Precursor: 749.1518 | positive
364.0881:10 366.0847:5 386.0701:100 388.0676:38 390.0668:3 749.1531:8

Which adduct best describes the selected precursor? [2M+Na]+. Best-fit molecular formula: C17H18ClN3O2S. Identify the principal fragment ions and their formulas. 386.0701 C17H18ClN3NaO2S+. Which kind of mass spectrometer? Bruker timsTOF Pro 2. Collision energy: 20 eV. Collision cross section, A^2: 257.3.
